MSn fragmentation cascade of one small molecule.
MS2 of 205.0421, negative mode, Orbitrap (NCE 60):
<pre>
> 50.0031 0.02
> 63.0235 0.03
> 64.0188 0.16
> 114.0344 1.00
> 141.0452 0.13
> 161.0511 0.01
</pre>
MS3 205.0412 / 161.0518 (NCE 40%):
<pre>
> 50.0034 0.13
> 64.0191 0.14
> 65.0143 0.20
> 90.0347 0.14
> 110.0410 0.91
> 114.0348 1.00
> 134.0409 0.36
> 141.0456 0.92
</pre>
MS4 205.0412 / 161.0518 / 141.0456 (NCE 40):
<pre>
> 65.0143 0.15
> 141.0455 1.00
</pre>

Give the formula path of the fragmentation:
C10H6FN2O2-, minus CO2 gives C9H6FN2-, minus FH gives C9H5N2-
- What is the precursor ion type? [M-H]-
- Best-fit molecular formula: C10H7FN2O2
- Can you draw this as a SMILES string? O=C(O)c1ccc(-n2cccn2)c(F)c1
